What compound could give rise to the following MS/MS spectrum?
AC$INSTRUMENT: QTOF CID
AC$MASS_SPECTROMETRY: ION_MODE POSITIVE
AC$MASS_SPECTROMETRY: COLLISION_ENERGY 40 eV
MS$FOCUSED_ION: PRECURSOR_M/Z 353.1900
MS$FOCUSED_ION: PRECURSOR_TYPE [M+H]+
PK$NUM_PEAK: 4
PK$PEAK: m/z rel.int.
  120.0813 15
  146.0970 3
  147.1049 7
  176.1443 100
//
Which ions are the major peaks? 176.1443 C12H18N+; 147.1049 C10H13N+; 120.0813 C8H10N+. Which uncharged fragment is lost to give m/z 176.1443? C6H11NO3S. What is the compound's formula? C18H28N2O3S. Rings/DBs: 6. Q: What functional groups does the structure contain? amide; sulfone; aniline nitrogen; benzene ring. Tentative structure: CCC(C)c1ccc(NC(C)C(=O)N(C)C2CCS(=O)(=O)C2)cc1.
